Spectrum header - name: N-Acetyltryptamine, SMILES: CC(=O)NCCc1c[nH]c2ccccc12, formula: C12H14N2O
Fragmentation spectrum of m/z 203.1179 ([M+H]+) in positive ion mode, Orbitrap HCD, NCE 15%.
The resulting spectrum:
144.0810 (999, C10H10N+), 186.0919 (52, C12H12NO+), 203.1183 (73, C12H15N2O+)
